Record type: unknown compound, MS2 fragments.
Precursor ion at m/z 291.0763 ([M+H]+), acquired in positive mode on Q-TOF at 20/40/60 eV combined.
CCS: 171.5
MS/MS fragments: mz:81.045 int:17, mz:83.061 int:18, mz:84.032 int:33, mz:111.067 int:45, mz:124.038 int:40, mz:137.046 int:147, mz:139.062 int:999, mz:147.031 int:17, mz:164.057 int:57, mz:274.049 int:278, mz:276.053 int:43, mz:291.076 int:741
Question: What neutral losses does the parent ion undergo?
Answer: CH3 (a methyl radical) to 276.053, H3N (ammonia) to 274.049
Question: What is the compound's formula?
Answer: C12H11ClN6O
Question: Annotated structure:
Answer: CNc1n[nH]c(N)c1-c1nc(-c2cccc(Cl)c2)no1
Question: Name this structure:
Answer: 4-[3-(3-chlorophenyl)-1,2,4-oxadiazol-5-yl]-N3-methyl-1H-pyrazole-3,5-diamine
